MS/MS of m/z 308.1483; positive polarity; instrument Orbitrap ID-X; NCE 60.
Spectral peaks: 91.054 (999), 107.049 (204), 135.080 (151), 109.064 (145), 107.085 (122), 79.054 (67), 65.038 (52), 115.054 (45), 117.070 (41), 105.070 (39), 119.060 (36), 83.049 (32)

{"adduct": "[M+H]+", "diagnostic_ions": "91.054 = benzyl/tropylium", "formula": "C16H21NO5", "smiles": "CCOc1ccccc1CNC(=O)C1CC(C)C(C(=O)O)O1"}
